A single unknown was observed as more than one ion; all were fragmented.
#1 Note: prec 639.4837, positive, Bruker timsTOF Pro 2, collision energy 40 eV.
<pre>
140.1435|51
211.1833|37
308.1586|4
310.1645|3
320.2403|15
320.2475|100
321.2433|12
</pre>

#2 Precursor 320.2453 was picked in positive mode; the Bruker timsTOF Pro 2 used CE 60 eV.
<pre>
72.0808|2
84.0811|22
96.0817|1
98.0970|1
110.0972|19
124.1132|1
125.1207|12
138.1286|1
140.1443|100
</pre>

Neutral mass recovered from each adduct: 319.2382 from 639.4837 as [2M+H]+; 319.2380 from 320.2453 as [M+H]+.
What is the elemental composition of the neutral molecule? C17H29N5O. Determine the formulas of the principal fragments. from the [M+H]+ precursor, 140.1443 C9H18N+; 125.1207 C8H15N+; 110.0972 C7H12N+; 84.0811 C5H10N+. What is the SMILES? CC(C)C(C(=O)NCCn1cnnc1C1CC1)N1CCCCC1.
